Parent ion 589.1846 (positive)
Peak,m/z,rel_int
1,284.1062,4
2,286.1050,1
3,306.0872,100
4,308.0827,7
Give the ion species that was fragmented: [2M+Na]+. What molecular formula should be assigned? C14H18ClNO3. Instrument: Bruker timsTOF Pro 2. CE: 20/40/60 eV combined. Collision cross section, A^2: 232.3.
